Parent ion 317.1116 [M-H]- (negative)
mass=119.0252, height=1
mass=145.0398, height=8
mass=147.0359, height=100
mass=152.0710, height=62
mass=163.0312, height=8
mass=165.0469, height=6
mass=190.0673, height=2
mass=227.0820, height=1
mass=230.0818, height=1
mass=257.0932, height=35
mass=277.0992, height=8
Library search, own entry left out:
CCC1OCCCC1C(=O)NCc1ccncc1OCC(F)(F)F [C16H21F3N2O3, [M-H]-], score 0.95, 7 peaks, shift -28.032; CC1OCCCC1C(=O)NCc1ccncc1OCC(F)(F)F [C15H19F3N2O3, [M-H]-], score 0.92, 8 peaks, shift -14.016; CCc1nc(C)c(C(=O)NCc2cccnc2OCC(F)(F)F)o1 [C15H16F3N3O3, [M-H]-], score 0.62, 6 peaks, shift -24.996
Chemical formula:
C14H17F3N2O3
Which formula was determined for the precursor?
C14H16F3N2O3-
Major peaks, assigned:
277.0992 C14H14FN2O3-; 257.0932 C14H13N2O3-; 165.0469 C8H6FN2O-; 163.0312 C8H4FN2O-; 145.0398 C8H5N2O-
What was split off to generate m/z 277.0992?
F2H2
Proposed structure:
O=C(NCc1ccncc1OCC(F)(F)F)C1CCCOC1
Instrument:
Bruker timsTOF Pro 2
CE:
20 eV
Collision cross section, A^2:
179.8
